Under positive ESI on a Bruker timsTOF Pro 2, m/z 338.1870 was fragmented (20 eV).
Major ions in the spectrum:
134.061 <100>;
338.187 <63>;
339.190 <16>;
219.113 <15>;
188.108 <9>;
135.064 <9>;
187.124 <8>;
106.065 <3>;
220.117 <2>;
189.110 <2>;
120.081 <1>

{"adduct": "[M+H]+", "candidate_formulas": "C20H23N3O2 (+2.1 ppm), C12H27N5O4S (+4.0 ppm), C13H28FN5S2 (+8.0 ppm); 30 CHNOPSFCl formulas within 10 ppm", "formula": "C20H23N3O2", "precursor_ion": "C20H24N3O2+", "fragments": "219.113 C12H15N2O2+, 188.108 C12H14NO+, 134.061 C8H8NO+", "groups": "amide; benzene ring; pyridine", "smiles": "c1cc(C)nc(C)c1C(=O)NCCCC(=O)N1CCc2ccccc21", "name": "N-[4-(2,3-dihydro-1H-indol-1-yl)-4-oxobutyl]-2,6-dimethylpyridine-3-carboxamide"}
